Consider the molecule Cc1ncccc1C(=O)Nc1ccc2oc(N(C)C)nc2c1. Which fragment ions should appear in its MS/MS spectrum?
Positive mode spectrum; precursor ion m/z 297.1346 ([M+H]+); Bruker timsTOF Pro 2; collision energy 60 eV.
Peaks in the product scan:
189.054 63 C9H7N3O2+
178.097 69 C9H12N3O+
177.089 82
163.074 194
162.068 69 C8H8N3O+
148.050 43
134.048 224 C7H6N2O+
120.045 138 C7H6NO+
108.044 100 C6H6NO+
107.037 134
106.029 47 C6H4NO+
94.065 97 C6H8N+
92.050 999 C6H6N+
80.049 69 C5H6N+
79.042 54 C5H5N+
65.039 130
